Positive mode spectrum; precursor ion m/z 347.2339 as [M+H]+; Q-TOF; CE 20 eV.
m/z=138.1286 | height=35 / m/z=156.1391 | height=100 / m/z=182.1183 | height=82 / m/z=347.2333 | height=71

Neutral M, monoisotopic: 346.2256. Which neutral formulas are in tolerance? C20H30N2O3 (+2.8 ppm), C20H30F4 (-5.0 ppm), C20H33ClF2 (+7.9 ppm), C25H30O (-8.8 ppm); 20 CHNOPSFCl formulas within 10 ppm. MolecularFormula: C20H30N2O3. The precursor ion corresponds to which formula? C20H31N2O3+. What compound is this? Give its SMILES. COc1cccc(CCCNC(=O)N2CCC(C3CCCO3)CC2)c1. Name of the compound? N-[3-(3-methoxyphenyl)propyl]-4-(oxolan-2-yl)piperidine-1-carboxamide.
